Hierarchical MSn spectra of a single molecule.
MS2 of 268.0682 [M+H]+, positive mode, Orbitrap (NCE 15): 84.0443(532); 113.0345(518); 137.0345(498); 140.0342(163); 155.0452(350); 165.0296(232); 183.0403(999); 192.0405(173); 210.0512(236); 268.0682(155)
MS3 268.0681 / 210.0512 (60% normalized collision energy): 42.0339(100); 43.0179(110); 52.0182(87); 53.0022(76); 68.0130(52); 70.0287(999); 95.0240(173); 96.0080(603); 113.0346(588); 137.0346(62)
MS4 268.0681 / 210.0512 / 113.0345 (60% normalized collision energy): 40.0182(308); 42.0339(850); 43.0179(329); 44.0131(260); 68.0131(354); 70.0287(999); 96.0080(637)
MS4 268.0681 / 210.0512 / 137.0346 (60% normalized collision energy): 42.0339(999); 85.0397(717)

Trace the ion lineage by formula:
C9H10N5O5+, minus CH2N2O gives C8H8N3O4+, minus C4H3NO2 gives C4H5N2O2+
C9H10N5O5+, minus CH2N2O gives C8H8N3O4+, minus C2H3NO2 gives C6H5N2O2+
formula: C9H9N5O5
smiles: [N-]=[N+]=NC1(CO)OC2C(Oc3nc(=O)ccn32)C1O
